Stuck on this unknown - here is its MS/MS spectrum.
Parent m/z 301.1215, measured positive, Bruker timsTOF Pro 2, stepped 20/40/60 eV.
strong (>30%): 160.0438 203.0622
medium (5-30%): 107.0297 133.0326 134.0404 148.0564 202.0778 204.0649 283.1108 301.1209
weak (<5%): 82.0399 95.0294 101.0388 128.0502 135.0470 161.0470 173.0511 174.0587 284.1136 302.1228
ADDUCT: [M+H]+
NEUTRAL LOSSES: H2O (water) to 283.1108
FORMULA: C14H13FN6O
SMILES: Cc1cc(C(=O)NCc2nnc[nH]2)nn1-c1cccc(F)c1
